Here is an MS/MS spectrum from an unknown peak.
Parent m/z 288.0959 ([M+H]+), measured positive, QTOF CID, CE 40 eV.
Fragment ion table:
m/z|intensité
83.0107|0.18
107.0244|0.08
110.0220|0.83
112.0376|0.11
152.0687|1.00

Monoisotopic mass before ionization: 287.0882
Give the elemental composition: C12H12F3N3O2
Rings/DBs: 7
Assigned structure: FC(F)(F)CN(Cc1nc(-c2ccco2)no1)C1CC1
